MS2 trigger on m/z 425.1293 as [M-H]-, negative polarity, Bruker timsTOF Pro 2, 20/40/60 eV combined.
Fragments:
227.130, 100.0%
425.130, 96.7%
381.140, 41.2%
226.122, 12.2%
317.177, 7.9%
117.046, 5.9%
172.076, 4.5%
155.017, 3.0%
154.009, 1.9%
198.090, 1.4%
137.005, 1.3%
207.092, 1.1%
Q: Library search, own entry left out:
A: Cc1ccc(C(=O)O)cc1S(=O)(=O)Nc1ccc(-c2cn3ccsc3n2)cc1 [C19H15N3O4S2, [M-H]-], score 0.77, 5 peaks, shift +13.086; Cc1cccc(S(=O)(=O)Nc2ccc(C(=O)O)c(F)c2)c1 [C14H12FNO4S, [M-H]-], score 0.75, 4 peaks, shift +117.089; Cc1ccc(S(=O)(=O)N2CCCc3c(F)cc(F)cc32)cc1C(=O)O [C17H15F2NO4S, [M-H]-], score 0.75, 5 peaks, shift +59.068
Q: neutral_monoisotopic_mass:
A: 426.1362
Q: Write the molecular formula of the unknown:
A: C21H22N4O4S
Q: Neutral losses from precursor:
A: CO2 (carbon dioxide) to 381.140
Q: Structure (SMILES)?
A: Cc1ccc(C(=O)O)cc1S(=O)(=O)Nc1cccc(-c2nnc3n2CCCCC3)c1
